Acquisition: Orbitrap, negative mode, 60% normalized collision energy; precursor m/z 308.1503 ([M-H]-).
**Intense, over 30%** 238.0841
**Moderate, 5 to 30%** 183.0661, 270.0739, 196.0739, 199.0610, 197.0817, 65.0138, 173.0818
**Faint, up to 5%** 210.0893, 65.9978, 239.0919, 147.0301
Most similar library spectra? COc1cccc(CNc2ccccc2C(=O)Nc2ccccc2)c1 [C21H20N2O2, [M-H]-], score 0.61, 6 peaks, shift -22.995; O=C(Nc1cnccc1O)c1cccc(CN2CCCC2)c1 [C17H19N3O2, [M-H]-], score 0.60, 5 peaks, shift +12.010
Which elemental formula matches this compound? C17H19N5O
Major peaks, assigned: 238.0841 C13H10N4O-; 199.0610 C10H7N4O-; 197.0817 C11H9N4-; 196.0739 C11H8N4-; 183.0661 C10H7N4-
Which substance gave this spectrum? 2-(3-METHYLPHENYL)-5-[(PYRROLIDIN-1-YL)METHYL]-4H,7H-[1,2,4]TRIAZOLO[1,5-A]PYRIMIDIN-7-ONE
Connectivity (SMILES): C1CCN(Cc2cc(=O)n3[nH]c(-c4cccc(C)c4)nc3n2)C1
